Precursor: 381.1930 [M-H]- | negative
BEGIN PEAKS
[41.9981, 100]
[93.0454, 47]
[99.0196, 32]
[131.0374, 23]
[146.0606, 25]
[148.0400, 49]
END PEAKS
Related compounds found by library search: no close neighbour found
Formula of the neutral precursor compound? C21H26N4O3
Molecular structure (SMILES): COc1cccc(C(=O)NCC(=O)NCC2CCN(c3ccncc3)CC2)c1
Which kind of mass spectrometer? Orbitrap ID-X
CE: NCE 60
